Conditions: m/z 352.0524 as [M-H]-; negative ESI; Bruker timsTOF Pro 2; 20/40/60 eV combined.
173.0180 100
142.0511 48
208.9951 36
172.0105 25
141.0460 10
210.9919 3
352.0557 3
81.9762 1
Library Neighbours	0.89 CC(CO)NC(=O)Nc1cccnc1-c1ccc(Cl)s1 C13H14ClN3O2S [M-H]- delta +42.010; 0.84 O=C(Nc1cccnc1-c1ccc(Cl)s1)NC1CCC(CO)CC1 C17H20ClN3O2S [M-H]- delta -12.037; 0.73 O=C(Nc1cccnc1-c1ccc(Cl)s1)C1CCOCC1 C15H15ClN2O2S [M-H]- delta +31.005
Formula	C15H16ClN3O3S
Fragments	208.9951 C9H6ClN2S-; 173.0180 C9H5N2S-; 142.0511 C6H8NO3-
Smiles	O=C(Nc1cccnc1-c1ccc(Cl)s1)NC1(CO)CCOC1
Name	1-[2-(5-chlorothiophen-2-yl)pyridin-3-yl]-3-[3-(hydroxymethyl)oxolan-3-yl]urea
